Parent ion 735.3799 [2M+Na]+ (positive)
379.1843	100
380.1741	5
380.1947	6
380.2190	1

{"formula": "C18H24N6O2", "precursor_ion": "C36H48N12NaO4+", "instrument": "Bruker timsTOF Pro 2", "collision_energy": "stepped 20/40/60 eV", "ccs": "270.7"}
